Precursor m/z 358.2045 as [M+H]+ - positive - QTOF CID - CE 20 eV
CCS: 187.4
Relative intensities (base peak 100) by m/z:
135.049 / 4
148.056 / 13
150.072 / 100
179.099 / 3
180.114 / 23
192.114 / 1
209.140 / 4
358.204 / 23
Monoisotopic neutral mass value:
357.1965
What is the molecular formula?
C19H24FN5O
Major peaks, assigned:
180.114 C9H14N3O+; 150.072 C9H9FN+; 148.056 C9H7FN+
Suggested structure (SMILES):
CN1C(=O)CC(CNC(c2cncc(F)c2)C2CC2)C1c1cnn(C)c1
